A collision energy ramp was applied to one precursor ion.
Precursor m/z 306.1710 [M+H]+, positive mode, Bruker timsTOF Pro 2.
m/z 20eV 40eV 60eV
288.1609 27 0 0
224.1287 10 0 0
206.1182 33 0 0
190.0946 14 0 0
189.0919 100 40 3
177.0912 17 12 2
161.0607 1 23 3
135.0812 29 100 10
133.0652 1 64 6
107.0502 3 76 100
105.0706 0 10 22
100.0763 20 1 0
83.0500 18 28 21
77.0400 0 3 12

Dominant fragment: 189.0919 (C12H13O2+) at low energy, 107.0502 (C7H7O+) at high energy.
Which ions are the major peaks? 288.1609 C17H22NO3+, 224.1287 C12H18NO3+, 206.1182 C12H16NO2+, 189.0919 C12H13O2+, 177.0912 C11H13O2+, 161.0607 C10H9O2+, 135.0812 C9H11O+, 133.0652 C9H9O+. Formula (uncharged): C17H23NO4. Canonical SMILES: O=C(NCC(Cc1ccc(OCC)cc1)C(=O)O)C1CC1C.
